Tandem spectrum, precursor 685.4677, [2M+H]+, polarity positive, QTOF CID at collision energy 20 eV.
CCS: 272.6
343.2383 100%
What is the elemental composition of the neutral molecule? C21H30N2O2. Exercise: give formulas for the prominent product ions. 343.2383 C21H31N2O2+. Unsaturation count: 8.
